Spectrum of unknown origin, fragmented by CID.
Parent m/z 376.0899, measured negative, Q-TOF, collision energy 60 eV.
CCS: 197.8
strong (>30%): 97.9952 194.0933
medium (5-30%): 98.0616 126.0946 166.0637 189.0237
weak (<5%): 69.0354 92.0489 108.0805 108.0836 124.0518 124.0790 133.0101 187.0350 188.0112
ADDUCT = [M-H]-
FORMULA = C18H20ClN3O2S
SMILES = O=C(Nc1ncc(Cc2ccccc2Cl)s1)N1CCOC2(CCC2)C1
NAME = N-{5-[(2-chlorophenyl)methyl]-1,3-thiazol-2-yl}-5-oxa-8-azaspiro[3.5]nonane-8-carboxamide
